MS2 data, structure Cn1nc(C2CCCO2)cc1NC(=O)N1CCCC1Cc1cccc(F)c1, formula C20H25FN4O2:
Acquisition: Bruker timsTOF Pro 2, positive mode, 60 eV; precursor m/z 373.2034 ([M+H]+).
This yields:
Tall | 109.045, 133.076, 135.057, 136.051, 176.082
Medium | 80.050, 83.024, 92.050, 93.053, 95.024, 106.066, 107.063, 118.053, 146.053, 150.068, 164.083, 174.066, 188.087, 194.092, 206.098
